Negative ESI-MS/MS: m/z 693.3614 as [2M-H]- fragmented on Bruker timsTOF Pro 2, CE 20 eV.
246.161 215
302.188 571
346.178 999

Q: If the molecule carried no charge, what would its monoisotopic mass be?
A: 347.1845
Q: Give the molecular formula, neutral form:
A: C18H25N3O4
Q: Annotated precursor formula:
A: C36H49N6O8-
Q: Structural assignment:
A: CC(C(=O)O)C(=O)Nc1cccc(NC(=O)CN2CCCCCC2)c1
Q: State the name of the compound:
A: 2-({3-[2-(azepan-1-yl)acetamido]phenyl}carbamoyl)-2-methylacetic acid
